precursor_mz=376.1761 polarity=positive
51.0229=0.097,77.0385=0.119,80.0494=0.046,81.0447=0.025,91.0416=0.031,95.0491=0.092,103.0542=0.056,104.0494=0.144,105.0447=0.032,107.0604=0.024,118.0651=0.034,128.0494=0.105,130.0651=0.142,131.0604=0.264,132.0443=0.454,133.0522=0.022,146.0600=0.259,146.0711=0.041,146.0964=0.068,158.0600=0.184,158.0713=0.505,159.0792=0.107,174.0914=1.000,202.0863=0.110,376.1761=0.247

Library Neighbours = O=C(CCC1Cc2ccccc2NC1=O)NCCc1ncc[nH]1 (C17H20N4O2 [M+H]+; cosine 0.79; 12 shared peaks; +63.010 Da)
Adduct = [M+H]+
Neutral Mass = 375.1695
Formula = C21H21N5O2
Smiles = O=C(CCC1Cc2ccccc2NC1=O)NCc1ccc(-n2ccnc2)nc1
Instrument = Orbitrap ID-X, MSn scans merged into one pseudo-MS2
Collision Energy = NCE 20/40/45/60 merged
